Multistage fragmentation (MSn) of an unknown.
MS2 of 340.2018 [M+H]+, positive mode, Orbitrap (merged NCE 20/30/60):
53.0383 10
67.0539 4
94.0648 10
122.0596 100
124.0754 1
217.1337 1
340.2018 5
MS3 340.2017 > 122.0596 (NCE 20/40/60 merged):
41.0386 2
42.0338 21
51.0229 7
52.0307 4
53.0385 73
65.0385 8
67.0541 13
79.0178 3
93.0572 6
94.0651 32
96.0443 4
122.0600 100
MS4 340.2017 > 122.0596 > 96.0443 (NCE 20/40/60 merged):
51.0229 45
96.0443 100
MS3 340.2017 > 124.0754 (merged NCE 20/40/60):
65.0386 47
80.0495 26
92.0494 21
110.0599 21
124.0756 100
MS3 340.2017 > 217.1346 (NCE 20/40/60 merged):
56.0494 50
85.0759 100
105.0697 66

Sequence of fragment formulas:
C20H26N3O2+ -(C13H18N2O)-> C7H8NO+ -(C2H2)-> C5H6NO+
C20H26N3O2+ -(C13H16N2O)-> C7H10NO+
C20H26N3O2+ -(C7H9NO)-> C13H17N2O+
1. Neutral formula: C20H25N3O2
2. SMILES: COc1ccc(CN2CCN(C(=O)CCc3ccccc3)CC2)cn1
3. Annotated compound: 1-{4-[(6-METHOXYPYRIDIN-3-YL)METHYL]PIPERAZIN-1-YL}-3-PHENYLPROPAN-1-ONE
